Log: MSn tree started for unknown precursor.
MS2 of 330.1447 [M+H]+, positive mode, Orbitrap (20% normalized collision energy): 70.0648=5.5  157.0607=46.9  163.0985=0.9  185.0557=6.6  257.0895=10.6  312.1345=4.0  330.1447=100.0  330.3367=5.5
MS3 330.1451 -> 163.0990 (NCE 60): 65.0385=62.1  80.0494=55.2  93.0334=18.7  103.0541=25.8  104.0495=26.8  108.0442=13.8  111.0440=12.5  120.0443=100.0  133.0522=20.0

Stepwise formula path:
C17H20N3O4+ -(C7H7N2O3)-> C10H13NO+
1. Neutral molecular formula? C17H19N3O4
2. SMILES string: CCC1CN(C(=O)c2nc(OC)cc(OC)n2)c2ccccc2O1
